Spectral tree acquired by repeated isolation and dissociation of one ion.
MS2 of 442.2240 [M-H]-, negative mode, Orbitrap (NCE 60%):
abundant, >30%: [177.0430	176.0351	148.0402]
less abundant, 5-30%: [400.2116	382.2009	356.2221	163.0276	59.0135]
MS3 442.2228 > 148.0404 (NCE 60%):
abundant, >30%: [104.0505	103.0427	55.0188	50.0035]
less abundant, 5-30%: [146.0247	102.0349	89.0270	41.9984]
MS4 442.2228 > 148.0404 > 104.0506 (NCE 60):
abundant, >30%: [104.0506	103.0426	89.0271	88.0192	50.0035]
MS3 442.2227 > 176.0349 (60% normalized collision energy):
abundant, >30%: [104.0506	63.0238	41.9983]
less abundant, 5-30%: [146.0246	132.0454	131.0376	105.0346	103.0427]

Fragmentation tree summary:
C25H32NO6- -(C17H26O4)-> C8H6NO2- -(CO2)-> C7H6N-
C25H32NO6- -(C16H26O3)-> C9H6NO3-
Formula	C25H33NO6
Class	Organoheterocyclic compounds > Isoindoles and derivatives > Isoindoles
Smiles	CC(=O)OC1CC2(C)C(CCC(C)C23Cc2c(O)cc4c(c2O3)CNC4=O)C(C)(C)C1O
Name	Stachyin A
